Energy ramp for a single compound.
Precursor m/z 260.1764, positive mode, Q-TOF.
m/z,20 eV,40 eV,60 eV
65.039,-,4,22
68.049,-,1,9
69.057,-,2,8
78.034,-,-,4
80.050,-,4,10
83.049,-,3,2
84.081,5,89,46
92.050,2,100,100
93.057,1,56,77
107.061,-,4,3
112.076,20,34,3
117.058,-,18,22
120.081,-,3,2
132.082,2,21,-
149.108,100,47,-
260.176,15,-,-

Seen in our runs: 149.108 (C9H13N2+) tops the low-energy scan, 92.050 (C6H6N+) tops the high-energy scan.
Identify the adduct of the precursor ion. [M+H]+
Propose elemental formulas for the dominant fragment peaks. 149.108 C9H13N2+, 132.082 C9H10N+, 117.058 C8H7N+, 112.076 C6H10NO+, 93.057 C6H7N+, 92.050 C6H6N+, 84.081 C5H10N+, 65.039 C5H5+
Anyone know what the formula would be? C15H21N3O
Proposed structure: CNC1CC(C(=O)N(Cc2ccccn2)C2CC2)C1
